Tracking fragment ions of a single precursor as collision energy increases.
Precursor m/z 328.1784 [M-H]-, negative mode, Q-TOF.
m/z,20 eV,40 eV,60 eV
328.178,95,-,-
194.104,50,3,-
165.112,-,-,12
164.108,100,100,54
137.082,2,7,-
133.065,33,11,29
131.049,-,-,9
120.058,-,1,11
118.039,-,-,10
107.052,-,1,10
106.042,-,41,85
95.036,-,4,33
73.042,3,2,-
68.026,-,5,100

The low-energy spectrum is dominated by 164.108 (C10H14NO-), the high-energy spectrum by 68.026 (C2H2N3-).
FORMULA	C17H23N5O2
SMILES	CC(Cc1ccc(O)cc1)N(C)C(=O)NC1CCCn2ncnc21
